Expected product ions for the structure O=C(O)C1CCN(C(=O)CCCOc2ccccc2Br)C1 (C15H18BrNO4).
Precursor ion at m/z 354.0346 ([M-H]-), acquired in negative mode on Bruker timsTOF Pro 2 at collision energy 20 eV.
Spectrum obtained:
m/e;Relative;ion
170.945;1.00;C6H4BrO-
354.035;0.97;C15H17BrNO4-
182.083;0.91;C9H12NO3-
114.055;0.18;C5H8NO2-
78.918;0.03;Br-
182.955;0.03;
CCS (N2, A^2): 247.4
